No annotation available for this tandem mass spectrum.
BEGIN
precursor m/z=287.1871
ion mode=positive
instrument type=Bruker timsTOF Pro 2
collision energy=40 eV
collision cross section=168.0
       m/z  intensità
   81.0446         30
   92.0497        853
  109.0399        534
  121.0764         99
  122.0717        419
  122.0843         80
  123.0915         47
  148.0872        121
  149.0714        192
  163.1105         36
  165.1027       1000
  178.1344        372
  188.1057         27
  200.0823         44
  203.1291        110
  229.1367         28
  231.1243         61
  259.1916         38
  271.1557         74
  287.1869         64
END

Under [M+H]+, neutral M equals 287.1871 - 1.0073 = 286.1798 Da.
Formula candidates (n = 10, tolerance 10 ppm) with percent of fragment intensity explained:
C16H22N4O +1.6 ppm, 99%
C13H23FN4O2 -2.4 ppm, 86%
C14H27N2O2P -4.2 ppm, 64%
The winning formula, C16H22N4O, shows a +1.6 ppm deviation and RDBE 8.
Fragment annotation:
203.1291 C11H15N4+, loss of C5H8O
178.1344 C10H16N3+, loss of C6H7NO
165.1027 C9H13N2O+, loss of C7H10N2
149.0714 C8H9N2O+, loss of C8H14N2
148.0872 C8H10N3+, loss of C8H13NO
122.0717 C6H8N3+, loss of C10H15NO
121.0764 C7H9N2+, loss of C9H14N2O
109.0399 C5H5N2O+, loss of C11H18N2
92.0497 C6H6N+, loss of C10H17N3O
Here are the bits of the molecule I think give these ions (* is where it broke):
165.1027 *C(=O)c1cc(C(C)(C)C)nn1C
149.0714 *C(=O)N(C)c1ncccc1C
121.0764 *N(C)c1ncccc1C
109.0399 *C(=O)c1cc(*)nn1C
Conclusion: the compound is Cc1cccnc1N(C)C(=O)c1cc(C(C)(C)C)nn1C, formula C16H22N4O.
